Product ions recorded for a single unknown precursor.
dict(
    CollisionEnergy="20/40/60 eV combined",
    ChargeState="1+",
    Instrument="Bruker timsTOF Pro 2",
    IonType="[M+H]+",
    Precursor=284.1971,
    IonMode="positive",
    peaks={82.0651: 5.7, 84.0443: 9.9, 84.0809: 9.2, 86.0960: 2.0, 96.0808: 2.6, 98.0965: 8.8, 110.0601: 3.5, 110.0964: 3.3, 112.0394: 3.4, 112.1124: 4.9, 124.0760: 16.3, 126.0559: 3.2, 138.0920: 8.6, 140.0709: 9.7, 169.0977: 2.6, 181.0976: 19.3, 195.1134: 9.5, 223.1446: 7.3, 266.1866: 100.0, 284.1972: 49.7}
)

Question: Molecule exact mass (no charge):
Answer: 283.1896
Question: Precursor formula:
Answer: C14H26N3O3+
Question: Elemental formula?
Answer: C14H25N3O3
Question: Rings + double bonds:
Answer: 4
Question: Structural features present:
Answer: amide, lactam, alcohol, tertiary amine
Question: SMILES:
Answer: CC(C)(O)CN1CCCN(C(=O)C2CNC(=O)C2)CC1
